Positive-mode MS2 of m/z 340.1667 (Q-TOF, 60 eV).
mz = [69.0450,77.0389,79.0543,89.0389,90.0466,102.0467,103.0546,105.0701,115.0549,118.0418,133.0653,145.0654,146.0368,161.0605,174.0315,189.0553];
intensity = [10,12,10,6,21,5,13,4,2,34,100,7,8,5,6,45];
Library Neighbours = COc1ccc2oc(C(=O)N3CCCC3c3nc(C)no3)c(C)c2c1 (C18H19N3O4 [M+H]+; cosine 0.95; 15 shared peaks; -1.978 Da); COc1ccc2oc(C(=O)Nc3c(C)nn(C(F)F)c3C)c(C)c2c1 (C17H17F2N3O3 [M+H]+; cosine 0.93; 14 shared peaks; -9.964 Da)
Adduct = [M+H]+
Candidate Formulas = C19H21N3O3 (+3.3 ppm), C7H21F4N9S (+5.2 ppm), C13H22N7O2P (+6.4 ppm), C14H19F2N7O (-7.3 ppm); 44 CHNOPSFCl formulas within 10 ppm
Formula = C19H21N3O3
Fragments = 189.0553 C11H9O3+; 161.0605 C10H9O2+; 145.0654 C10H9O+; 133.0653 C9H9O+; 118.0418 C6H4N3+; 103.0546 C8H7+; 77.0389 C6H5+; 69.0450 C3H5N2+
Groups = amide, methoxy, benzene ring, furan, imidazole
Smiles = COc1ccc2oc(C(=O)NC3CCCC3n3ccnc3)c(C)c2c1
